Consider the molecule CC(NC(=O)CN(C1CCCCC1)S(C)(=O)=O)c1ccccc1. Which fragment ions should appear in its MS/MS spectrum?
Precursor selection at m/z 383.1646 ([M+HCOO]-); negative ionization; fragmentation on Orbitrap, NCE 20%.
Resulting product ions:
dominant (above 30% of base peak): 44.9976 78.9853 [CH3O2S-] 337.1589 [C17H25N2O3S-]
minor (below 5%): 63.9618 [O2S-] 259.1811 [C16H23N2O-]
